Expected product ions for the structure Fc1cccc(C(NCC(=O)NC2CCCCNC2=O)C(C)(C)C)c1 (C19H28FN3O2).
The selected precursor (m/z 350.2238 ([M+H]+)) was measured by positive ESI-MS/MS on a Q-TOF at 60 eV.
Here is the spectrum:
(129.103 19) = C6H13N2O+ / (123.061 47) = C8H8F+ / (111.092 3) = C6H11N2+ / (109.045 99) = C7H6F+ / (103.055 57) / (84.081 100) = C5H10N+ / (83.029 9) / (77.038 14) = C6H5+
Collision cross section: 188.9
